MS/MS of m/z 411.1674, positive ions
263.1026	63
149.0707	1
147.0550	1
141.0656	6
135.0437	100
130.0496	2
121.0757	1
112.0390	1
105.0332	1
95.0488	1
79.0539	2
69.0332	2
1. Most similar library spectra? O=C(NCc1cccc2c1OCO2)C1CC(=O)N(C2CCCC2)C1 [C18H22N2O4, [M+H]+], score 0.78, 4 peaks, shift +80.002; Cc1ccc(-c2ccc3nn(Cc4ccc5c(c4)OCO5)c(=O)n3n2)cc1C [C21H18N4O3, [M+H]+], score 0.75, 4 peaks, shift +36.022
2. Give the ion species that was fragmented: [M+H]+
3. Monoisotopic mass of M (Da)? 410.1590
4. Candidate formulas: C23H32Cl2S (-0.1 ppm), C20H27ClN2O5 (-1.8 ppm), C21H22N4O5 (+2.7 ppm), C19H30ClF2O3P (+2.9 ppm); 73 CHNOPSFCl formulas within 5 ppm
5. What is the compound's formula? C21H22N4O5
6. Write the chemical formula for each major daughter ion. 263.1026 C13H15N2O4+; 141.0656 C6H9N2O2+; 135.0437 C8H7O2+
7. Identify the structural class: Organic acids and derivatives > Carboxylic acids and derivatives > Amino acids, peptides, and analogues
8. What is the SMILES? C(=O)(NCCCC(=O)NCc1ccc2c(c1)OCO2)N1CC(=O)Nc2ccccc21
9. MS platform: Orbitrap ID-X
10. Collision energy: stepped or merged NCE 15/20/60
